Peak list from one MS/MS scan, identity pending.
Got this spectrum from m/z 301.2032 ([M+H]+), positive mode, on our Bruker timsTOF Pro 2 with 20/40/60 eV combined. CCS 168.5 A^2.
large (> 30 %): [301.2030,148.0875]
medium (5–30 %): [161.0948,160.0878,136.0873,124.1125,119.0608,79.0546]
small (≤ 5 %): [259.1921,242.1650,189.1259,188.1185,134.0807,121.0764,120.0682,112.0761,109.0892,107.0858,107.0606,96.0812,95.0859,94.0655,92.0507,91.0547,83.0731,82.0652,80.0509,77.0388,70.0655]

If [M+H]+ is correct, the neutral compound is 301.2032 - 1.0073 = 300.1959 Da.
Accurate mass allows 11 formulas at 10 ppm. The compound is C17H24N4O (+3.0 ppm, 8 rings plus double bonds).
How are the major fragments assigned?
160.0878 C9H10N3+, loss of C8H15NO
148.0875 C8H10N3+, loss of C9H15NO
136.0873 C7H10N3+, loss of C10H15NO
124.1125 C8H14N+, loss of C9H11N3O
121.0764 C7H9N2+, loss of C10H16N2O
119.0608 C7H7N2+, loss of C10H18N2O
107.0858 C8H11+, loss of C9H14N4O
79.0546 C6H7+, loss of C11H18N4O
70.0655 C4H8N+, loss of C13H17N3O; pyrrolinium (proline/pyrrolidine immonium)
Structural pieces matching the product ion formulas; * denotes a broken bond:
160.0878 *CCN(*)c1ncnc2c1CCC2
148.0875 *CN(*)c1ncnc2c1CCC2
136.0873 *N(*)c1ncnc2c1CCC2
121.0764 *c1ncnc2c1CCC2
The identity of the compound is O=C(C)N1CCCC1C1CCCN1c1ncnc2c1CCC2, formula C17H24N4O.
